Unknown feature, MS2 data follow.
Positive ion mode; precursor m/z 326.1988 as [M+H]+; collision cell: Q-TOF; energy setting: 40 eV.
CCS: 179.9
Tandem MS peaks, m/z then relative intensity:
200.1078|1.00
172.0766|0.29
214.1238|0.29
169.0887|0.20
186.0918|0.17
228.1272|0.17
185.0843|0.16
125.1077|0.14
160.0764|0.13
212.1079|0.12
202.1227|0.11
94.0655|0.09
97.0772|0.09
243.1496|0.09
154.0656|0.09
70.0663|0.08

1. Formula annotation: C18H23N5O
2. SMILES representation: COc1ccc2[nH]cc(C3CCN(Cc4cnnn4C)CC3)c2c1
